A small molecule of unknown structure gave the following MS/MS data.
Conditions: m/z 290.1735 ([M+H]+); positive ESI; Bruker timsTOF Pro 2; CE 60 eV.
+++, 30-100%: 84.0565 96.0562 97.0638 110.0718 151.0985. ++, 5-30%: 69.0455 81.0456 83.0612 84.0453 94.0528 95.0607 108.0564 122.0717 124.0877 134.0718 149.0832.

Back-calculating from [M+H]+, 290.1735 - 1.0073 yields a neutral mass of 289.1662 Da.
Filtering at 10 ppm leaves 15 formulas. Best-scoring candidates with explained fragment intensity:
C10H20FN7O2 -0.1 ppm, 93%
C11H24N5O2P -1.9 ppm, 93%
C13H19N7O +3.9 ppm, 100%
Preferred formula C13H19N7O -- +3.9 ppm, RDBE 8, strongest fragment support.
Identify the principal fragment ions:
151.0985 C7H11N4+, loss of C6H9N3O
149.0832 C7H9N4+, loss of C6H11N3O
122.0717 C6H8N3+, loss of C7H12N4O
110.0718 C5H8N3+, loss of C8H12N4O
96.0562 C4H6N3+, loss of C9H14N4O
84.0565 C3H6N3+, loss of C10H14N4O
83.0612 C4H7N2+, loss of C9H13N5O
Product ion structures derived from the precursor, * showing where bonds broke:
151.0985 *C1Cn2c(C)nnc2CN1C
149.0832 *C1Cn2c(C)nnc2CN1C
110.0718 *Nc1cnn(CC)c1
83.0612 *Cn1cc(*)cn1
Formula C13H19N7O - structure CCn1cc(NC(=O)C2Cn3c(C)nnc3CN2C)cn1.
